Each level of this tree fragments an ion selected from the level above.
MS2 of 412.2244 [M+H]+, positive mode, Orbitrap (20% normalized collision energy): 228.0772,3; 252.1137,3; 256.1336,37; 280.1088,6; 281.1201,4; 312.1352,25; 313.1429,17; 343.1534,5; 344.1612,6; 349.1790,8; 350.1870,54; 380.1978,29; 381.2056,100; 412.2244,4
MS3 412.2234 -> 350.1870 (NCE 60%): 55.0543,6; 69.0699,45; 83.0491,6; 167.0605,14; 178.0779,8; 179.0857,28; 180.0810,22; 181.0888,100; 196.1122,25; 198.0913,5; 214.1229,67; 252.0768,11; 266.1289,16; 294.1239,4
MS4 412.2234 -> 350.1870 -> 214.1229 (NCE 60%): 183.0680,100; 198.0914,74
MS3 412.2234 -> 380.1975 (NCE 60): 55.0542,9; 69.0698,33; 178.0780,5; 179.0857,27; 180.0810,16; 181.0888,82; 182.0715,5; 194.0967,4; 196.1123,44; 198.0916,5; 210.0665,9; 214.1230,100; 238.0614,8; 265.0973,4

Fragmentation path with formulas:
C23H30N3O4+ -(C2H6O2)-> C21H24N3O2+ -(C7H8N2O)-> C14H16NO+
C23H30N3O4+ -(CH4O)-> C22H26N3O3+
- What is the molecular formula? C23H29N3O4
- Structure, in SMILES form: C=CC(C)(C)C12C=C(OC)C(=O)N3C(C(C)C)C(=O)NC31N(OC)c1ccccc12
